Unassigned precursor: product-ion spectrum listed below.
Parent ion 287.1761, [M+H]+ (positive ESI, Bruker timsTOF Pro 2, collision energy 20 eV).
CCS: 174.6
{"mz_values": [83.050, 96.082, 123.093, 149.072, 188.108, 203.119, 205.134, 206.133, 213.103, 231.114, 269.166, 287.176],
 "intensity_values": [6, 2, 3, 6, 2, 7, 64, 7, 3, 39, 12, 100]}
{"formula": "C17H22N2O2", "smiles": "CC1CC1C(=O)Nc1cccc(N(C)C(=O)C2CC2C)c1"}
